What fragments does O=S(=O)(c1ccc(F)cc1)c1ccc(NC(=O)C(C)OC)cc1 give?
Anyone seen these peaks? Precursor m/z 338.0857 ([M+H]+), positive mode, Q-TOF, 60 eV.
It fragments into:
#1 75.024,60
#2 91.055,247
#3 93.058,209
#4 95.030,177 C6H4F+
#5 104.050,93 C7H6N+
#6 118.066,999
#7 119.073,547 C8H9N+
#8 132.045,64 C8H6NO+
